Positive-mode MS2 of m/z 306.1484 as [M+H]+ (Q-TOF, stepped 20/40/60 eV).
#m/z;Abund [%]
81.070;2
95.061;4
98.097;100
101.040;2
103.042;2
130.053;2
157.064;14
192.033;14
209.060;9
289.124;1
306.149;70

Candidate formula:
C15H20ClN5
Assigned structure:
n1cncn1-c1cc(Cl)ccc1CNC1CCNC(C)C1
